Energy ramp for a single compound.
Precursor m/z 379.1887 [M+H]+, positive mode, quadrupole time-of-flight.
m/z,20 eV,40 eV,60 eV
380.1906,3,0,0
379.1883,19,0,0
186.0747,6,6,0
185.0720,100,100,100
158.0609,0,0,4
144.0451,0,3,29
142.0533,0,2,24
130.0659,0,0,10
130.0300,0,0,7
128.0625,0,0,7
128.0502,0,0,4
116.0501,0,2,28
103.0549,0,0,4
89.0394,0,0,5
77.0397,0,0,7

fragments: 185.0720 C11H9N2O+; 142.0533 C9H6N2+
formula: C20H22N6O2
smiles: COc1ccnc(N2CCN(C(=O)c3cn(C)nc3-c3ccccc3)CC2)n1
